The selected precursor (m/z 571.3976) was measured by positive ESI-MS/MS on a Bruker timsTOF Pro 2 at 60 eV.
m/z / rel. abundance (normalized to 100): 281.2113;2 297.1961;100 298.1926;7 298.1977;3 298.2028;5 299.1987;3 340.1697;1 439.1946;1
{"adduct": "[2M+Na]+", "neutral_mass": "274.2045", "formula": "C17H26N2O", "precursor_ion": "C34H52N4NaO2+"}
